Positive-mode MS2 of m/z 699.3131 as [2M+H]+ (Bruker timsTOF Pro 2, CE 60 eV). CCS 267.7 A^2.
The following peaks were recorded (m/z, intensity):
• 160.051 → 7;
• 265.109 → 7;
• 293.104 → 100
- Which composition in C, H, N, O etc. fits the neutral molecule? C19H19N5O2
- Assign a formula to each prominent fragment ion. 293.104 C16H13N4O2+, 265.109 C15H13N4O+, 160.051 C8H6N3O+
- Identify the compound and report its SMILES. Cc1nc2cc(C(=O)Nc3cc(C(=O)NC4CC4)ccc3C)cnc2[nH]1
- Molecule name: N-[5-(cyclopropylcarbamoyl)-2-methylphenyl]-2-methyl-3H-imidazo[4,5-b]pyridine-6-carboxamide
